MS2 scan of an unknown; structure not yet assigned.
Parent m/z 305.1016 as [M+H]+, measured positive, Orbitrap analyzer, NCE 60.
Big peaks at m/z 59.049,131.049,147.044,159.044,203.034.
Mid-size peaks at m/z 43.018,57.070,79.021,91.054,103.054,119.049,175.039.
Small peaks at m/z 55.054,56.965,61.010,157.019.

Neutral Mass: 304.0947
Precursor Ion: C16H17O6+
Formula: C16H16O6
Rdbe: 9
Smiles: CC(C)(O)C(O)COc1c2ccoc2cc2oc(=O)ccc12
Name: Oxypeucedanin
Reported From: Prangos pabularia, Prangos latiloba and 12 more
